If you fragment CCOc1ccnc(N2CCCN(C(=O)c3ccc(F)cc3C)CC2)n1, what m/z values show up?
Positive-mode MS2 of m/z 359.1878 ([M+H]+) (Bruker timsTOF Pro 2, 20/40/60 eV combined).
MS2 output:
productMz: [83.030, 109.045, 137.040, 359.189]
RelativeIntensity: [6, 44, 100, 64]
